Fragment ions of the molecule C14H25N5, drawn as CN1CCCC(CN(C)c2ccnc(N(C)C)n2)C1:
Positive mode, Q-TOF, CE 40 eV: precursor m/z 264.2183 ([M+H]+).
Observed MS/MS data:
110.097 <9> (C7H12N+); 112.112 <94> (C7H14N+)
122.072 <37> (C6H8N3+); 124.088 <100> (C6H10N3+)
153.114 <15> (C7H13N4+); 165.114 <72> (C8H13N4+)
191.129 <9> (C10H15N4+); 264.219 <21> (C14H26N5+)
